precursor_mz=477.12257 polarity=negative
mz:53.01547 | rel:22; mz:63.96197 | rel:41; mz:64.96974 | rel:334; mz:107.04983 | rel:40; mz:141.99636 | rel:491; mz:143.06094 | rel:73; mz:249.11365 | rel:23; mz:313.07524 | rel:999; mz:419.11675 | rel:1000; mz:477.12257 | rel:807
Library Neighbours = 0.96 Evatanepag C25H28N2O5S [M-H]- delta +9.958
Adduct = [M-H]-
Neutral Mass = 478.1311
Candidate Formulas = C24H22N4O5S (-2.6 ppm), C19H25ClF6N2OS (+3.8 ppm), C23H23FO10 (+4.9 ppm); 201 CHNOPSFCl formulas within 5 ppm
Formula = C24H22N4O5S
Fragments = 419.11675 C22H19N4O3S-; 313.07524 C15H13N4O2S-; 141.99636 C5H4NO2S-; 64.96974 HO2S-; 63.96197 O2S-
Class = Pyrazoles
Name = Taprenepag
Smiles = O=C(O)COc1cccc(CN(Cc2ccc(-n3cccn3)cc2)S(=O)(=O)c2cccnc2)c1
Instrument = Orbitrap ID-X
Collision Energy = merged NCE 20/30/60
